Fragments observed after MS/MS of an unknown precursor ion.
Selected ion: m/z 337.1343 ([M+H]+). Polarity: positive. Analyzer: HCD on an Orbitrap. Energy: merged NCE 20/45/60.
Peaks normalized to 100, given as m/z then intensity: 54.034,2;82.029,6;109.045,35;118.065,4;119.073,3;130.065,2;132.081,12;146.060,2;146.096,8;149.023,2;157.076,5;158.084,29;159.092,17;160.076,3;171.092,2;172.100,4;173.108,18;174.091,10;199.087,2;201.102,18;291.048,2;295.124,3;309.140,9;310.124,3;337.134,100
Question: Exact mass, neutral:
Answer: 336.1274
Question: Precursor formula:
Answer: C20H18FN2O2+
Question: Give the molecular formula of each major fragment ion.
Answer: 201.102 C12H13N2O+; 158.084 C10H10N2+; 109.045 C7H6F+
Question: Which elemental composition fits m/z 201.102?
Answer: C12H13N2O+
Question: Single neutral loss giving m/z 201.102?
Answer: C8H5FO
Question: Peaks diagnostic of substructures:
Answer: 109.045 = fluorobenzyl
Question: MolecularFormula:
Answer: C20H17FN2O2
Question: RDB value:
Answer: 13
Question: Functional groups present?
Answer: amide, benzene ring, aryl fluoride
Question: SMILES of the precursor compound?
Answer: Cc1cc(-c2ccc3c(c2)CCN3C(=O)Cc2ccc(F)cc2)on1
Question: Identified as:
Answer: 2-(4-FLUOROPHENYL)-1-[5-(3-METHYL-1,2-OXAZOL-5-YL)-2,3-DIHYDRO-1H-INDOL-1-YL]ETHAN-1-ONE
